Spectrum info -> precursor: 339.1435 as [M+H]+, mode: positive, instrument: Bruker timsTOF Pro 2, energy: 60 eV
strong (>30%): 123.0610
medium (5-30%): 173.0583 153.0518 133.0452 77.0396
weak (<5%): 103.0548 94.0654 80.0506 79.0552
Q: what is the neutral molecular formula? C16H17F3N4O
Neutral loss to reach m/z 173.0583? C7H10N4O
Write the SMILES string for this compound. Cc1cccc(C(NC(=O)C2CCc3[nH]nnc3C2)C(F)(F)F)c1
